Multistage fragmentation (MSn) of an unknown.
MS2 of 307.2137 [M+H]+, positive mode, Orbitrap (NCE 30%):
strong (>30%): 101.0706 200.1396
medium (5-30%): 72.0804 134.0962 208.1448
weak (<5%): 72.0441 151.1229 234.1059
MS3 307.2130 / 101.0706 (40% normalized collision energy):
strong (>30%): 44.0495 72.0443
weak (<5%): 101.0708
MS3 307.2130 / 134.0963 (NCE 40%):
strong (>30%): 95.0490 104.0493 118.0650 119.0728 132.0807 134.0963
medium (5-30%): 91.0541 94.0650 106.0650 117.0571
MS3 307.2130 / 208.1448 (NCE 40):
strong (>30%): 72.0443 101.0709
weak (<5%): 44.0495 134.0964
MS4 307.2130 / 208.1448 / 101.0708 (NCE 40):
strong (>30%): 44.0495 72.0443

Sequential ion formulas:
C16H27N4O2+, minus C12H18N2O gives C4H9N2O+
C16H27N4O2+, minus C7H15N3O2 gives C9H12N+
C16H27N4O2+, minus C5H9NO gives C11H18N3O+, minus C7H9N gives C4H9N2O+
Formula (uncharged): C16H26N4O2
Enter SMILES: c1cccc(N(C)CCNC(=O)CNC(=O)C(N)C(C)C)c1
